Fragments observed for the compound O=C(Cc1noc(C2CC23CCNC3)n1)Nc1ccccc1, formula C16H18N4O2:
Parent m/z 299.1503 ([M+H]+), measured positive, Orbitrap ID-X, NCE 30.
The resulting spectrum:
>30%: 94.0651 / 212.0819 / 230.0926
5-30%: 55.0178 / 70.0651 / 82.0650 / 111.0552 / 124.0756 / 159.0553 / 176.0820 / 177.0659 / 299.1504
